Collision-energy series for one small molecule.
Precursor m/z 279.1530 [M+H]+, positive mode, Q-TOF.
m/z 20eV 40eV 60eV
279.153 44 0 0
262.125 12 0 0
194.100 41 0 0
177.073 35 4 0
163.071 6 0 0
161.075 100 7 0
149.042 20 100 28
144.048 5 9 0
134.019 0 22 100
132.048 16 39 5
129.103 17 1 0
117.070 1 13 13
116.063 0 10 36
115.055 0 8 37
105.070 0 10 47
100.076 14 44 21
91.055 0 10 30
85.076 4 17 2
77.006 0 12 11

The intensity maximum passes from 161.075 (C6H13N2OS+) at low energy to 134.019 (C8H6S+) at high energy.
FORMULA	C15H22N2OS
NAME	3-amino-2-methyl-1-(2-methyl-3-phenylthiomorpholin-4-yl)propan-1-one
SMILES	CC(CN)C(=O)N1CCSC(C)C1c1ccccc1
